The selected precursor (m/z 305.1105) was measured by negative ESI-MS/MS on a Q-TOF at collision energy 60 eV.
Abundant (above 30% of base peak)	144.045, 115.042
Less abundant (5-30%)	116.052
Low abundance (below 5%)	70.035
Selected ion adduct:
[M-H]-
Provide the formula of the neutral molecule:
C16H16F2N2O2
Assigned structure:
CC1CCC(F)(F)CN1C(=O)c1cc2ccccc2c(=O)[nH]1
Compound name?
3-(5,5-difluoro-2-methylpiperidine-1-carbonyl)-1,2-dihydroisoquinolin-1-one
